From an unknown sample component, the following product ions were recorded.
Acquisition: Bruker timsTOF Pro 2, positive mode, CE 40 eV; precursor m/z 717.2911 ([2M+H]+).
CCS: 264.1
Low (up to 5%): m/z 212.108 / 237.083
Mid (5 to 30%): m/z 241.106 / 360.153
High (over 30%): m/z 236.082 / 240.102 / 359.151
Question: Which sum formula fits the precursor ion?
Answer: C42H37N8O4+
Question: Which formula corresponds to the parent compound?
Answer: C21H18N4O2
Question: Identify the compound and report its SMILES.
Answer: COc1ccccc1NC(=O)c1ccc(Cn2nnc3ccccc32)cc1
